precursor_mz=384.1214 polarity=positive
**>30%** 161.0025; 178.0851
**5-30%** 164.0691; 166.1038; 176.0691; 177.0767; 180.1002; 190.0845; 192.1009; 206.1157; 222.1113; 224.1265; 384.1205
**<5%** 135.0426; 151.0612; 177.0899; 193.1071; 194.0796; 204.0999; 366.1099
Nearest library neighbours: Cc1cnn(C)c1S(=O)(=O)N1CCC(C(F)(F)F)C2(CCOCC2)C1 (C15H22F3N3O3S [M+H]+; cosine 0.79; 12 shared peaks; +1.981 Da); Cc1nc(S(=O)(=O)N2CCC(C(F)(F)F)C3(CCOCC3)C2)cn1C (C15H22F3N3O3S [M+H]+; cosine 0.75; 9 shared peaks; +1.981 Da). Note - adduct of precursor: [M+H]+. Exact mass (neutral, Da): 383.1127. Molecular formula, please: C14H20F3N3O4S. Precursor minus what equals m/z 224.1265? C4H4N2O3S. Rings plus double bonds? 5. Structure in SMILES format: FC(F)(F)C1CCN(S(=O)(=O)c2c(N)noc2C)CC12CCOCC2. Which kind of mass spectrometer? Bruker timsTOF Pro 2. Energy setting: 40 eV.
